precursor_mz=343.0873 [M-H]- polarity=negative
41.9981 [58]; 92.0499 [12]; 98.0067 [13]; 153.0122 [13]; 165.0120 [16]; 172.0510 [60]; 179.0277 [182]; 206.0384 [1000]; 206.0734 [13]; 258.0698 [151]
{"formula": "C16H16N4O3S", "fragments": "258.0698 C13H12N3OS-; 206.0384 C9H8N3OS-; 179.0277 C8H7N2OS-; 172.0510 C9H6N3O-; 41.9981 CNO-", "diagnostic_ions": "41.9981 = cyanate", "smiles": "Cc1csc(CNC(=O)C2CC(C(=O)O)=NN2c2ccccc2)n1", "instrument": "Orbitrap ID-X", "collision_energy": "20% (normalized)"}
